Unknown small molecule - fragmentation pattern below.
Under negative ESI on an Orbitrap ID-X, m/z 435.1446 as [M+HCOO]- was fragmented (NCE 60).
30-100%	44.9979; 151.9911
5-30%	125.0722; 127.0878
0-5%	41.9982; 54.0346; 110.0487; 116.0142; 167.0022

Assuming [M+HCOO]-, subtracting the adduct gives 435.1446 - 44.9982 = 390.1464 Da for the neutral.
Mass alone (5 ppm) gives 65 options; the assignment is C19H23ClN4O3, error +1.4 ppm, RDBE 10.
Fragment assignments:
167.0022 C7H4ClN2O-, loss of C13H20N2O4
151.9911 C7H3ClNO-, loss of C13H21N3O4
127.0878 C6H11N2O-, loss of C14H13ClN2O4
125.0722 C6H9N2O-, loss of C14H15ClN2O4
116.0142 C7H2NO-, loss of C13H22ClN3O4
The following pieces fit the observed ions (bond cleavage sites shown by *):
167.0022 *N(*)c1noc2ccc(Cl)cc12
151.9911 *c1noc2ccc(Cl)cc12
127.0878 *N(C)CC(=O)NC1CC1
125.0722 *N(C)CC(=O)NC1CC1
The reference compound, CN(CC(=O)NC1CC1)C(=O)C1CCN(c2noc3ccc(Cl)cc23)CC1, has the formula C19H23ClN4O3.
Heads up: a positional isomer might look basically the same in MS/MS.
